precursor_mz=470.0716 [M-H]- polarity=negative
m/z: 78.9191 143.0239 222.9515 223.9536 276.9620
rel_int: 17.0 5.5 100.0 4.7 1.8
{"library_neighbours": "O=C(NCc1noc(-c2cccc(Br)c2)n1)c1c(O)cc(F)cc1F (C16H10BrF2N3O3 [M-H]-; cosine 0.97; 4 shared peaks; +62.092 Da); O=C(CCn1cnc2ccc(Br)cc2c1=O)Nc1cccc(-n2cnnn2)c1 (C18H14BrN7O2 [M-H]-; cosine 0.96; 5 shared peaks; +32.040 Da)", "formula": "C22H22BrN3O4", "groups": "amide, benzene ring, pyrimidine, aryl bromide", "smiles": "CCOc1cc2c(cc1NC(=O)CCn1cnc3ccc(Br)cc3c1=O)OC(C)C2", "instrument": "Bruker timsTOF Pro 2", "collision_energy": "60 eV", "ccs": "210.2"}
